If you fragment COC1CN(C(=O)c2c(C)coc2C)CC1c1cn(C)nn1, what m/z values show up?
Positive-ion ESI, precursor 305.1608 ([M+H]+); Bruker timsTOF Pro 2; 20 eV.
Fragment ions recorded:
S (above 30% of base peak): m/z 123.0445 [C7H7O2+]
M (5-30%): m/z 183.1250 [C8H15N4O+] 209.1037 [C9H13N4O2+] 305.1610 [C15H21N4O3+]
W (below 5%): m/z 126.0911 [C7H12NO+]
Collision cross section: 167.8
